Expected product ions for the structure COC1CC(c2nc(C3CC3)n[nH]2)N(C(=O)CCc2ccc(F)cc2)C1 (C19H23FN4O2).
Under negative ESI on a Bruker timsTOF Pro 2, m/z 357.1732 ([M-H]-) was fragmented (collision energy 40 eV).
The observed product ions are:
(92.050 4.9%) (133.047 4.8%) (146.074 7.5%) (148.088 49.5%)
(158.071 5.1%) (166.068 27.7%) (175.093 15.8%) (175.100 21.8%)
(207.125 100.0%) (325.152 6.5%)
Ion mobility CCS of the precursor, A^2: 197.2
